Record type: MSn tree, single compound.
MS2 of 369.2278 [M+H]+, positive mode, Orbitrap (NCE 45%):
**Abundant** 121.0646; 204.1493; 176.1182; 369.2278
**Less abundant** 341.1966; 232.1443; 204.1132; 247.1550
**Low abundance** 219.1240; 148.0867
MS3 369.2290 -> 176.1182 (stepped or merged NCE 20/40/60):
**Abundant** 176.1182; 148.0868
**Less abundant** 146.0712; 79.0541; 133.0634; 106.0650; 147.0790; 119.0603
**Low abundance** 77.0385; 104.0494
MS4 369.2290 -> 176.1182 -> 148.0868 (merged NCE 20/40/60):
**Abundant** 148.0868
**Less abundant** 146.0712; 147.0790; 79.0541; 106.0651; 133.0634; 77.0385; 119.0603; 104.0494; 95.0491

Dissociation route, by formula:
C21H29N4O2+ -(C11H15NO2)-> C10H14N3+ -(C2H4)-> C8H10N3+
formula: C21H28N4O2
smiles: CCN(CC)c1ncc2c(n1)CCC(C(=O)NCc1cccc(OC)c1)C2
name: 2-(DIETHYLAMINO)-N-[(3-METHOXYPHENYL)METHYL]-5,6,7,8-TETRAHYDROQUINAZOLINE-6-CARBOXAMIDE
